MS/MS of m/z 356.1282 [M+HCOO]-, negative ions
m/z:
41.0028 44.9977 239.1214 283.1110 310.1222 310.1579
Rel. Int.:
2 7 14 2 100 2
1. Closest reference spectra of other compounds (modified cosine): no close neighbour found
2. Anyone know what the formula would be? C14H21N3O3S
3. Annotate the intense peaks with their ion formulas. 310.1222 C14H20N3O3S-
4. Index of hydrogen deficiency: 6
5. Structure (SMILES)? O=C(NCC1(N2CCOCC2)CCSCC1)c1ccno1
6. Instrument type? Orbitrap ID-X
7. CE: 20% (normalized)
